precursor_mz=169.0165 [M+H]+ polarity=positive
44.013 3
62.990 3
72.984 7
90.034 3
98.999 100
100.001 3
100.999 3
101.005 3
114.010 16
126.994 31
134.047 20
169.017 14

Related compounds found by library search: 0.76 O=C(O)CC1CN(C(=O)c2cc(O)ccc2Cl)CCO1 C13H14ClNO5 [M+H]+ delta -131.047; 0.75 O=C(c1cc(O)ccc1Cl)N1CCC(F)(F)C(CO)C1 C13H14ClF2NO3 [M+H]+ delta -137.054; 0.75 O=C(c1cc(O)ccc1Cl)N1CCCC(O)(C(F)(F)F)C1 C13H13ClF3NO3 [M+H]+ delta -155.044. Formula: C7H5ClN2O. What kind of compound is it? Organoheterocyclic compounds / Benzoxazoles. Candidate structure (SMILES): c12cc(Cl)ccc1oc(N)n2. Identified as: Zoxazolamine. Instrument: Orbitrap ID-X. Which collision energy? NCE 60.
